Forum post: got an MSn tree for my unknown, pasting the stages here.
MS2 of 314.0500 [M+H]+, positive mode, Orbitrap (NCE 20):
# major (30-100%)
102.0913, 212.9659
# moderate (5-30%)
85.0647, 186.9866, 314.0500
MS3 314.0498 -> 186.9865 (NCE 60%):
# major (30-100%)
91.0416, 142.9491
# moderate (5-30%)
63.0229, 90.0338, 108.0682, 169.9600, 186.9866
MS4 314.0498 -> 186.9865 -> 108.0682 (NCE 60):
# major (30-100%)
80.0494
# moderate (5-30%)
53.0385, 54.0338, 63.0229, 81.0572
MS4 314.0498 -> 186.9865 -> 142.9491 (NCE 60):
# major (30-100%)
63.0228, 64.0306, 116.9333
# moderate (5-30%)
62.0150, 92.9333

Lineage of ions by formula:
C12H17BrN3O2+ -(C6H9NO2)-> C6H8BrN2+ -(Br)-> C6H8N2+
C12H17BrN3O2+ -(C6H9NO2)-> C6H8BrN2+ -(CH4N2)-> C5H4Br+
Best-fit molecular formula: C12H16BrN3O2. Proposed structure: Cc1nc(NC(=O)NCC2CCCO2)ccc1Br.
